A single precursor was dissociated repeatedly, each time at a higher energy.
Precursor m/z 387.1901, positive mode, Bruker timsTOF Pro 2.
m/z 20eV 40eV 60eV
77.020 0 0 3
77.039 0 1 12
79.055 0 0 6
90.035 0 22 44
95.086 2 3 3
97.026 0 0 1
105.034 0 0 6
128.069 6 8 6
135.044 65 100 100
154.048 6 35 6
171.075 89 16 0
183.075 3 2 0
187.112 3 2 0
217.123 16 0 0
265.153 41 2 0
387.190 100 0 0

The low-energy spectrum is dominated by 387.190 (C19H26F3N2O3+), the high-energy spectrum by 135.044 (C8H7O2+).
1. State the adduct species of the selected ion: [M+H]+
2. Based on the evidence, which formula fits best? C19H25F3N2O3
3. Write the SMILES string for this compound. FC(F)(F)CCN(C)C(=O)NCC1(c2ccc3c(c2)OCO3)CCCCC1
